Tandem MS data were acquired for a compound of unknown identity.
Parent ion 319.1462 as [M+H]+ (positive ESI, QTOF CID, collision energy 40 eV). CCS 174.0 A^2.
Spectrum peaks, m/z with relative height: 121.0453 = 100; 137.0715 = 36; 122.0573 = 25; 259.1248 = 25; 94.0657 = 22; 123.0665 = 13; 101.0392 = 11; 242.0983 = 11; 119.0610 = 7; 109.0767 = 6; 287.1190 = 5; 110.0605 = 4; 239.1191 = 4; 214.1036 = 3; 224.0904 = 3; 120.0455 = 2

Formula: C17H19FN2O3
Groups: amide, methoxy, benzene ring, pyridine, aryl fluoride
Smiles: COC(C)(C(=O)NCc1cc(C)[nH]c(=O)c1)c1ccccc1F
